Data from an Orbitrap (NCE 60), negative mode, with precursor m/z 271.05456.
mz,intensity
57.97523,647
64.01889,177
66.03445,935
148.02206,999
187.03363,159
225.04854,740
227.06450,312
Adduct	[M-H]-
Formula	C14H12N2O2S
Fragments	227.06450 C13H11N2S-, 225.04854 C13H9N2S-, 148.02206 C8H6NS-, 66.03445 C4H4N-, 64.01889 C4H2N-
Smiles	Cc1cc(C)c2c(-n3cccc3)c(C(=O)O)sc2n1
